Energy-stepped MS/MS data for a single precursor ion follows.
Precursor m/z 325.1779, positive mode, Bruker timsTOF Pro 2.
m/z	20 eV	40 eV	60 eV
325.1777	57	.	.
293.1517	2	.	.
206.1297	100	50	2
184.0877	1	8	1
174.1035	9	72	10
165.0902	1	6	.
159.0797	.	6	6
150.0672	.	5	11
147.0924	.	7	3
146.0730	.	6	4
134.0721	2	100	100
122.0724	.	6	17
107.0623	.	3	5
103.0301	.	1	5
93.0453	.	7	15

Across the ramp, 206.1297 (C11H16N3O+) is the base peak at the low end and 134.0721 (C7H8N3+) at the high end.
adduct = [M+H]+
fragments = 206.1297 C11H16N3O+, 174.1035 C10H12N3+, 150.0672 C7H8N3O+, 134.0721 C7H8N3+, 122.0724 C6H8N3+, 93.0453 C5H5N2+
formula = C17H20N6O
smiles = COC1CC(CNc2ccc(C#N)nc2)N(c2cc(C)ncn2)C1
